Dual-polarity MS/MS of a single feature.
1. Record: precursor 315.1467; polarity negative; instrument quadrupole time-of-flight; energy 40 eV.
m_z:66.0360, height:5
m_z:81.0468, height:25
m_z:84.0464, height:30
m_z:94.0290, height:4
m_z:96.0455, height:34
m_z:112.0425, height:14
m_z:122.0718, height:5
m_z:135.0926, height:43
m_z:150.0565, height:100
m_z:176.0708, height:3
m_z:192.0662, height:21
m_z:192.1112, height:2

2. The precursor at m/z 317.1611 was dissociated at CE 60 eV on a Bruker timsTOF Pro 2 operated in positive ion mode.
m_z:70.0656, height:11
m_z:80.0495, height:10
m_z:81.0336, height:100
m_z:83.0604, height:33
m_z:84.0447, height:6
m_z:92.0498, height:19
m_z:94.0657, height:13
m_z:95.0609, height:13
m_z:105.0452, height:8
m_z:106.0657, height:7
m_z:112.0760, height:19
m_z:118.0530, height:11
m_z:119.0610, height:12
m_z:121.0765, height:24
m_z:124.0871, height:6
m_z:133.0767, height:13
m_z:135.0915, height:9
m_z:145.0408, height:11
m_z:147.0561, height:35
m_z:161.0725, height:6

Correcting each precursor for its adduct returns 316.1540 from 315.1467 as [M-H]-; 316.1538 from 317.1611 as [M+H]+.
Formula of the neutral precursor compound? C16H20N4O3. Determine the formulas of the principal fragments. from the [M-H]- precursor, 150.0565 C8H8NO2-, 135.0926 C8H11N2-, 96.0455 C5H6NO-, 84.0464 C4H6NO-, 81.0468 C4H5N2-. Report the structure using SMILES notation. CN1C(=O)CCC(C(=O)NCc2ccco2)C1c1ccnn1C.
